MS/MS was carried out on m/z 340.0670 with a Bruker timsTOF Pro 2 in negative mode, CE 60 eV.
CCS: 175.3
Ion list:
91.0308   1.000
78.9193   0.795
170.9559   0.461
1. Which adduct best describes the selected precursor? [M-H]-
2. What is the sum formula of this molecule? C14H20BrN3O2
3. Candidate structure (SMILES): CC1(C)CC(NC(=O)Nc2ccncc2Br)C(C)(C)O1
